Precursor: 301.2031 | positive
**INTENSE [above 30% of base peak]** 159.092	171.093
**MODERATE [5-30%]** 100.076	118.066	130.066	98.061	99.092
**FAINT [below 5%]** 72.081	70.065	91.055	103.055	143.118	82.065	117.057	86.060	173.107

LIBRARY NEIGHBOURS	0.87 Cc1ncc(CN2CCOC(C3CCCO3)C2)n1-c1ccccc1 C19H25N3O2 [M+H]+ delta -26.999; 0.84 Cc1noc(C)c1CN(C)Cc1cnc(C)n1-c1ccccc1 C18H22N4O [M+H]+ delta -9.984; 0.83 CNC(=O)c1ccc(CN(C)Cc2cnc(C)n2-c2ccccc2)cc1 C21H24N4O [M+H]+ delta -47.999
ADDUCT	[M+H]+
FORMULA	C17H24N4O
SMILES	c1ccccc1-n1c(CN2CC(O)C(N(C)C)C2)cnc1C
INSTRUMENT	Bruker timsTOF Pro 2
COLLISION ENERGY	40 eV
CCS	172.9
